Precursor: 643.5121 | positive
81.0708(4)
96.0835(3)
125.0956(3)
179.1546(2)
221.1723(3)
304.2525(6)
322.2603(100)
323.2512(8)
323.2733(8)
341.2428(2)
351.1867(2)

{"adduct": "[2M+H]+", "formula": "C17H31N5O", "groups": "alcohol; tertiary amine; piperidine", "smiles": "CCn1nnc(C)c1CN1CCC(O)(CN2CCCCC2)CC1", "name": "1-[(1-ethyl-4-methyl-1H-1,2,3-triazol-5-yl)methyl]-4-[(piperidin-1-yl)methyl]piperidin-4-ol", "instrument": "Bruker timsTOF Pro 2", "collision_energy": "20/40/60 eV combined", "ccs": "267.9"}
